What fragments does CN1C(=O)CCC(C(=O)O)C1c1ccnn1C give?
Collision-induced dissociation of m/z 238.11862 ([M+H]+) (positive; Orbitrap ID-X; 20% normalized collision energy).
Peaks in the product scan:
strong (>30%): 189.06578 [C10H9N2O2+] 220.10802 [C11H14N3O2+] 238.11856 [C11H16N3O3+]
medium (5-30%): 83.06023 [C4H7N2+] 147.05525 [C8H7N2O+] 161.07092 [C9H9N2O+] 163.08653 [C9H11N2O+] 194.12872 [C10H16N3O+]
